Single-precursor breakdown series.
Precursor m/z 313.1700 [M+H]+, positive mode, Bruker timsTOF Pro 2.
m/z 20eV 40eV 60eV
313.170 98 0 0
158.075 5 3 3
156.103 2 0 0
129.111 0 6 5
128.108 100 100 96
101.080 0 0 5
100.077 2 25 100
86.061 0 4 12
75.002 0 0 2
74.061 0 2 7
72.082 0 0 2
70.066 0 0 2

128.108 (C7H14NO+) rules the low-energy spectrum, and 100.077 (C5H10NO+) rules the high-energy one.
For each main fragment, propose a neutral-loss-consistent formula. 128.108 C7H14NO+, 100.077 C5H10NO+, 86.061 C4H8NO+. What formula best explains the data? C14H24N4O2S. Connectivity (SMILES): CCCCc1nnc(NC(=O)CN2CCOCC2CC)s1.
